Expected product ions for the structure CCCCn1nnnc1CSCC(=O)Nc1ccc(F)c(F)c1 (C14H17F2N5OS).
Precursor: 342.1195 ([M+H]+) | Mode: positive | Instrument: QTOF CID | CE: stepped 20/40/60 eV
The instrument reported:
**ABUNDANT [30-100%]** 129.0236, 142.0468 [C7H6F2N+], 213.0809 [C8H13N4OS+]
**LESS ABUNDANT [5-30%]** 74.0063 [C2H4NS+], 86.0061 [C3H4NS+], 114.0280 [C6H4F2+], 130.0468 [C6H6F2N+], 171.0707, 185.0857 [C7H13N4S+], 215.0770, 216.0295 [C9H8F2NOS+], 243.0406, 342.1201 [C14H18F2N5OS+]
**LOW ABUNDANCE [0-5%]** 87.0014, 101.0174, 113.0202 [C6H3F2+], 115.0348 [C6H5F2+], 140.0305 [C7H4F2N+], 168.0265 [C8H4F2NO+], 198.0187 [C9H6F2NS+]
Ion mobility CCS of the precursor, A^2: 182.2
